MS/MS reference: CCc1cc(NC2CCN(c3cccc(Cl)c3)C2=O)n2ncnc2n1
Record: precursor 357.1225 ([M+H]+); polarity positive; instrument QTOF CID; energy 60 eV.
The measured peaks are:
95.036, 190
96.056, 194
105.057, 46
111.000, 348
117.058, 47
122.072, 85
123.068, 999
130.066, 489
131.073, 286
137.083, 79
138.012, 397
140.027, 498
149.075, 176
163.099, 163
164.096, 93
166.043, 117
175.087, 92
190.110, 697
194.038, 153
Collision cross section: 191.2
